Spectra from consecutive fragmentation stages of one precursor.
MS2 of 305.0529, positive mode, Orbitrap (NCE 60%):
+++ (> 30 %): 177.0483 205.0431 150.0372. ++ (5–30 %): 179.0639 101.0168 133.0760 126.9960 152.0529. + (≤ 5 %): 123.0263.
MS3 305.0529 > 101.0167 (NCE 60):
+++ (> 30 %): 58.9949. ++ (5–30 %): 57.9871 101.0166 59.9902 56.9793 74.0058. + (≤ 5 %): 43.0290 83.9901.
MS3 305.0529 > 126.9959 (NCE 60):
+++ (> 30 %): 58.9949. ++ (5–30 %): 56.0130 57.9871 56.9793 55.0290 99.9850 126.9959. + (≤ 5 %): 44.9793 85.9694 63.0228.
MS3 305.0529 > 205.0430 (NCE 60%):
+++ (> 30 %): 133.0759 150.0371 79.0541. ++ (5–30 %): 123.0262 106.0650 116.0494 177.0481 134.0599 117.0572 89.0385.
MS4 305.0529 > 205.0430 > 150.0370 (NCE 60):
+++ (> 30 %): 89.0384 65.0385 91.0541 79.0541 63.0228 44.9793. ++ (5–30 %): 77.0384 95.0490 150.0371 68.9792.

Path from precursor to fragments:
C13H13N4OS2+ -(C10H8N2OS)-> C3H5N2S+
C13H13N4OS2+ -(C9H10N2S)-> C4H3N2OS+
C13H13N4OS2+ -(C3H4N2S)-> C10H9N2OS+ -(C2HNO)-> C8H8NS+
1. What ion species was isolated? [M+H]+
2. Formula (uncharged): C13H12N4OS2
3. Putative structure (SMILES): Cc1cc(C)c2c(N)c(C(=O)Nc3nccs3)sc2n1
